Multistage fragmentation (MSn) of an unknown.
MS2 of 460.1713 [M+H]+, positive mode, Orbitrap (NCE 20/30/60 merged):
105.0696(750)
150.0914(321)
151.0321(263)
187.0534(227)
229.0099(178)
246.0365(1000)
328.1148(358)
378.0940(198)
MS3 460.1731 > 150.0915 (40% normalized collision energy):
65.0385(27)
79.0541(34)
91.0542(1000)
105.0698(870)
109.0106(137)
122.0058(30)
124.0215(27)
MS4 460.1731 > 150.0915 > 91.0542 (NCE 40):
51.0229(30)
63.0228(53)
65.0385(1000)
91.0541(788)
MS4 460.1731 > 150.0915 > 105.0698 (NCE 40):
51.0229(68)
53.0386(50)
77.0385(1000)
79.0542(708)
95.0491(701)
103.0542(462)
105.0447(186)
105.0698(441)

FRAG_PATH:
C23H30N3O3S2+ -(C14H18N2O2S2)-> C9H12NO+ -(C2H5NO)-> C7H7+
C23H30N3O3S2+ -(C14H18N2O2S2)-> C9H12NO+ -(CH3NO)-> C8H9+
- Suggest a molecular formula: C23H29N3O3S2
- Translate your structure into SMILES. CN(C1CCCCC1)S(=O)(=O)c1ccc(NC(=S)NC(=O)CCc2ccccc2)cc1
